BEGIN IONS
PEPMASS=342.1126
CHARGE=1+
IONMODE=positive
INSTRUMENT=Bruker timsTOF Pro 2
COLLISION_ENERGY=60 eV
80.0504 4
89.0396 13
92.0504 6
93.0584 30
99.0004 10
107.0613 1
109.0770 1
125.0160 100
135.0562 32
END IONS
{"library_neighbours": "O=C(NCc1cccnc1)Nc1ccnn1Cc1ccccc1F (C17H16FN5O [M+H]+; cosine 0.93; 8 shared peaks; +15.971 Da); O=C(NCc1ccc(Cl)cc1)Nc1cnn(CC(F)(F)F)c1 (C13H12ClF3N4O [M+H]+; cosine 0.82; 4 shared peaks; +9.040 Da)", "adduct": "[M+H]+", "neutral_mass": "341.1043", "formula": "C17H16ClN5O", "precursor_ion": "C17H17ClN5O+", "fragments": "135.0562 C7H7N2O+; 125.0160 C7H6Cl+; 93.0584 C6H7N+; 92.0504 C6H6N+; 89.0396 C7H5+", "groups": "urea, benzene ring, pyridine, pyrazole, aryl chloride", "smiles": "O=C(NCc1cccnc1)Nc1cnn(Cc2ccc(Cl)cc2)c1"}
